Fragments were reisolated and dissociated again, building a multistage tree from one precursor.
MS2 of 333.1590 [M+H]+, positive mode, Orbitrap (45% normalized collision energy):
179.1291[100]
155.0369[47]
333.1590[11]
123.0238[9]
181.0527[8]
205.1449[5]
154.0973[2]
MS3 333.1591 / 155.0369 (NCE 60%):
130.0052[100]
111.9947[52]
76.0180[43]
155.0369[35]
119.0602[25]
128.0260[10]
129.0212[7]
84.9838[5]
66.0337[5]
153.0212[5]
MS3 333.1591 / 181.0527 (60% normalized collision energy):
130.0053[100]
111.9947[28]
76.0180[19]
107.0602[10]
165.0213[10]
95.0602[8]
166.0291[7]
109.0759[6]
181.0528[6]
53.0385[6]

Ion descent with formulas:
C16H22ClN6+, minus C9H14N4 gives C7H8ClN2+
C16H22ClN6+, minus C7H12N4 gives C9H10ClN2+
Question: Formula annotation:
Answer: C16H21ClN6
Question: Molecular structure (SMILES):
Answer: Cc1cc(N(C)C)nc(N2CCN(c3ccc(Cl)cn3)CC2)n1
